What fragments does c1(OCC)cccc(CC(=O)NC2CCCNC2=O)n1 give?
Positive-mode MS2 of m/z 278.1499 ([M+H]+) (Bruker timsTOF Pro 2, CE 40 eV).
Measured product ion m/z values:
over 30%: 80.050 108.045 136.040 136.076 164.071
5 to 30%: 70.066 81.034 93.070 115.087
up to 5%: 77.039 91.055 92.050 108.081 135.056
CCS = 165.2
